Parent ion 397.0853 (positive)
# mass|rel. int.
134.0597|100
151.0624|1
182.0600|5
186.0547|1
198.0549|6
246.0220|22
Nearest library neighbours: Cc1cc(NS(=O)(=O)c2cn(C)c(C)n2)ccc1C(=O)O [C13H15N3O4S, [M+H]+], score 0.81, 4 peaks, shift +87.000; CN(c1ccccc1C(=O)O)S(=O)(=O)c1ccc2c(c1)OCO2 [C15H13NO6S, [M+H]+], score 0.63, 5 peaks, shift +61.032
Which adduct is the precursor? [M+H]+
Give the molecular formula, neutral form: C20H16N2O5S
Contained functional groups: carboxylic acid, lactam, aniline nitrogen, sulfonamide, benzene ring
Give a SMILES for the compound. CN1C(=O)c2cccc3c(S(=O)(=O)N(C)c4ccccc4C(=O)O)ccc1c23
Name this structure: 2-{methyl[(1-methyl-2-oxo-1,2-dihydrobenzo[cd]indol-6-yl)sulfonyl]amino}benzoic acid
Which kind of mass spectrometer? Orbitrap ID-X
CE: NCE 20
